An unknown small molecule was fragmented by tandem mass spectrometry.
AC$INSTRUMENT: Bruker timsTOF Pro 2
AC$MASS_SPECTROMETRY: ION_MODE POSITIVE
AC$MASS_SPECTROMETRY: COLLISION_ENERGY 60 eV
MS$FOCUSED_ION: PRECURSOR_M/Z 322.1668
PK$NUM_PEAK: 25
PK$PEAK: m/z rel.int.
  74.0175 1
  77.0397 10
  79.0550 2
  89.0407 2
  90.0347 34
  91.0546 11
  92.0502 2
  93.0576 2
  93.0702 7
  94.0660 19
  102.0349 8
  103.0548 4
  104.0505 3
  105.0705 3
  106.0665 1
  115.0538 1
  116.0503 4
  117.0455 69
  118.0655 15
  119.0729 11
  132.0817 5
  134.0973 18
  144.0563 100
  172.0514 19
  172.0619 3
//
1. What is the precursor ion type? [M+H]+
2. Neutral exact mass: 321.1590
3. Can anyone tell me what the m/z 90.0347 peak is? C6H4N+
4. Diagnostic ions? 77.0397 = phenyl
5. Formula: C18H19N5O
6. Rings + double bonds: 12
7. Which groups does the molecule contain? amide, benzene ring, pyrrolidine
8. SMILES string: Cn1cccc1C1CCCN1C(=O)c1ccc(-c2ncn[nH]2)cc1
